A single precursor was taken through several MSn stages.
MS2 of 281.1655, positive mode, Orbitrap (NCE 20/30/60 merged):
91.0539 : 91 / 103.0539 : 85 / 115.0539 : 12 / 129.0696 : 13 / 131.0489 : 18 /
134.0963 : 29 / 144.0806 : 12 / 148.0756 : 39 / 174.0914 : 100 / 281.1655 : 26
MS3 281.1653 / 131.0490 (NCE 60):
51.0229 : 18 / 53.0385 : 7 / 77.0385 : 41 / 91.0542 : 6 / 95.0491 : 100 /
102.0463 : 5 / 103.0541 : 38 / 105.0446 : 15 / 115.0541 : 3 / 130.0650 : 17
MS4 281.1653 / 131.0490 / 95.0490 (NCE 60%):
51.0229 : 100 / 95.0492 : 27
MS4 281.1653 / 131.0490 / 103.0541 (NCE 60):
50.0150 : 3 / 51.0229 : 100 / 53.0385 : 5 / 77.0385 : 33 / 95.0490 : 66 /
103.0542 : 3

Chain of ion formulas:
C18H21N2O+, minus C9H14N2 gives C9H7O+, minus C3 gives C6H7O+
C18H21N2O+, minus C9H14N2 gives C9H7O+, minus CO gives C8H7+
{"adduct": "[M+H]+", "formula": "C18H20N2O", "smiles": "NCCN(Cc1ccccc1)C(=O)C1Cc2ccccc21"}
